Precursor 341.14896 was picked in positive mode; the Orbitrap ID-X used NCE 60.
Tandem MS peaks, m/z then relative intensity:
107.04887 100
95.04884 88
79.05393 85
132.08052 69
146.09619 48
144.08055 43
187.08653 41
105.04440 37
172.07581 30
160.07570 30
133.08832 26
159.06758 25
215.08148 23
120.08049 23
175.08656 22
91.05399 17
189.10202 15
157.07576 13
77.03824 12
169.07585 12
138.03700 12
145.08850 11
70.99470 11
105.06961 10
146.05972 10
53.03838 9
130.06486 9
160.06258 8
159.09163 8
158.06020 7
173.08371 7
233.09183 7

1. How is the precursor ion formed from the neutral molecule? [M+H]+
2. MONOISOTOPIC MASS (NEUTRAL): 340.1423
3. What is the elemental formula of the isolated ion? C19H21N2O4+
4. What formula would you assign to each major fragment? 146.09619 C10H12N+, 132.08052 C9H10N+, 107.04887 C7H7O+, 95.04884 C6H7O+, 79.05393 C6H7+
5. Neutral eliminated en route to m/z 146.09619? C9H9NO4
6. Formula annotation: C19H20N2O4
7. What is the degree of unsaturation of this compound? 11
8. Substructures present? amide, methoxy, carbamate, benzene ring
9. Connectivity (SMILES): COC(=O)N1CCc2ccc(NC(=O)COc3ccccc3)cc2C1
